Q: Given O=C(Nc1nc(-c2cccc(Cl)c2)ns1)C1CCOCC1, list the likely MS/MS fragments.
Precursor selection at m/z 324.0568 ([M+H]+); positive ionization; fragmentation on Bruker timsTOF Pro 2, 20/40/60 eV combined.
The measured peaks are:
[75.0017, 4]
[85.0652, 2] (C5H9O+)
[137.0032, 4]
[138.0111, 12]
[169.9831, 32]
[212.0052, 100] (C8H7ClN3S+)
[324.0579, 66] (C14H15ClN3O2S+)
CCS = 175.2
